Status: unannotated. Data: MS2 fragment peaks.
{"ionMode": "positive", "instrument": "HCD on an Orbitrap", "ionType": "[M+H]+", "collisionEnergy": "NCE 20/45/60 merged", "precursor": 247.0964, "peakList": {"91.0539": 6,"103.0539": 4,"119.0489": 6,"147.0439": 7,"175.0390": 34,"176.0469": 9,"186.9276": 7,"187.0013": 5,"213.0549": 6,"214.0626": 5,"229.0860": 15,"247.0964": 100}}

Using [M+H]+, the arithmetic 247.0964 - 1.0073 gives 246.0891 Da for M.
5 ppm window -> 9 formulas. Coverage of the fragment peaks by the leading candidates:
C14H14O4 -0.3 ppm, 83%
C12H16F2OS +0.5 ppm, 82%
C9H15ClN4O2 +3.1 ppm, 62%
C7H14N6O2S -3.1 ppm, 72%
C8H15N4O3P +3.8 ppm, 69%
Fragment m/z 147.0439 (C9H7O2+) is derivable from C14H14O4 only; C12H16F2OS lacks the atoms for it.
The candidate C14H14O4 wins on explained fragment intensity; error -0.3 ppm, RDBE 8.
Fragment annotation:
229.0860 C14H13O3+, loss of water (H2O)
213.0549 C13H9O3+, loss of CH6O
176.0469 C10H8O3+, loss of C4H7O
175.0390 C10H7O3+, loss of C4H8O
147.0439 C9H7O2+, loss of C5H8O2
119.0489 C8H7O+, loss of C6H8O3
91.0539 C7H7+, loss of C7H8O4; benzyl/tropylium
Substructures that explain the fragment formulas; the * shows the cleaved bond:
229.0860 *C(C)(C)C1Cc2cc3ccc(=O)oc3cc2O1
176.0469 *Cc1cc2ccc(=O)oc2cc1O*
175.0390 *Cc1cc2ccc(=O)oc2cc1O*
147.0439 *c1cc2ccc(=O)oc2cc1*
State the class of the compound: Furanocoumarins
What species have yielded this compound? Angelica gigas, Angelica decursiva, Angelica dahurica and others
The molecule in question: Nodakenetin (C14H14O4), SMILES CC(C)(O)C1Cc2cc3ccc(=O)oc3cc2O1.
